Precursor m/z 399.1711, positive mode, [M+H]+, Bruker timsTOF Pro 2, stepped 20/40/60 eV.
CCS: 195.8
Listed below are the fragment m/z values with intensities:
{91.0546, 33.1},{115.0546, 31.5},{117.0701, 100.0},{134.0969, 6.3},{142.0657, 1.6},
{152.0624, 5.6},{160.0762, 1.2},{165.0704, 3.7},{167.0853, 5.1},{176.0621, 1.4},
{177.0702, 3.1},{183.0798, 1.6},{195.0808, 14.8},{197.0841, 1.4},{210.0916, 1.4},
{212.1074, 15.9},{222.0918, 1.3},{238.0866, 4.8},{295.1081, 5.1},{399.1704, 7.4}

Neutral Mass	398.1630
Precursor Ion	C25H23N2O3+
Fragments	212.1074 C14H14NO+; 195.0808 C14H11O+; 117.0701 C9H9+; 115.0546 C9H7+; 91.0546 C7H7+
Diagnostic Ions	91.0546 = benzyl/tropylium
Formula	C25H22N2O3
Rdbe	16
Groups	amide, benzene ring
Smiles	c1ccc2c(c1)CC2CNC(=O)C(=O)Nc1cccc(-c2ccc3c(c2)CCO3)c1
